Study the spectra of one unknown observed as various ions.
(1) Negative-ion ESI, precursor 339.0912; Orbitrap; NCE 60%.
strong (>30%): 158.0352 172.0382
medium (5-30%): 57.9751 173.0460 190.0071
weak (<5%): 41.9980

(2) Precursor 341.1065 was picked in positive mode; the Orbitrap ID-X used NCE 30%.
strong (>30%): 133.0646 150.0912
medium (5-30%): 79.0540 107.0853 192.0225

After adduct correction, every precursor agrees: 340.0985 from 339.0912 as [M-H]-; 340.0992 from 341.1065 as [M+H]+.
1. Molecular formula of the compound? C17H16N4O2S
2. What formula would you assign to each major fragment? from the [M+H]+ precursor, 192.0225 C8H6N3OS+; 150.0912 C9H12NO+; 133.0646 C9H9O+; 107.0853 C8H11+; 79.0540 C6H7+
3. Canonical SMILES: CCc1ccc(C(=O)NC(=S)Nc2ccc3[nH]c(=O)[nH]c3c2)cc1
